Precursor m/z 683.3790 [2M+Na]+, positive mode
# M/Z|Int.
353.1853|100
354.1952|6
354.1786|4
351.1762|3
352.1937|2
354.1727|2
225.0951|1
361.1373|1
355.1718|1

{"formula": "C19H26N2O3", "instrument": "Bruker timsTOF Pro 2", "collision_energy": "60 eV", "ccs": "258.3"}
